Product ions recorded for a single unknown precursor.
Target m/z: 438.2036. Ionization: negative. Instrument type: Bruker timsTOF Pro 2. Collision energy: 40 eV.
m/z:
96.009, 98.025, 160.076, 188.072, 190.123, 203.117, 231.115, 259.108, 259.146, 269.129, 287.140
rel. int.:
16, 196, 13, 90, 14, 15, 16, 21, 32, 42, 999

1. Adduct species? [M+HCOO]-
2. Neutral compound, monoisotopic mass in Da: 393.2052
3. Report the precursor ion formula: C24H28N3O5-
4. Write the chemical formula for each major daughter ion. 287.140 C16H19N2O3-, 269.129 C16H17N2O2-, 259.146 C15H19N2O2-, 188.072 C11H10NO2-, 98.025 C4H4NO2-
5. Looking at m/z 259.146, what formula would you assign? C15H19N2O2-
6. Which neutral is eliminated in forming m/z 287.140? C8H9NO2
7. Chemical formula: C23H27N3O3
8. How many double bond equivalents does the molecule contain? 12
9. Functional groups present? amide; lactam; benzene ring
10. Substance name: N-({3-[(butan-2-yl)carbamoyl]phenyl}methyl)-5-oxo-1-phenylpyrrolidine-3-carboxamide
11. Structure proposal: CCC(C)NC(=O)c1cccc(CNC(=O)C2CC(=O)N(c3ccccc3)C2)c1
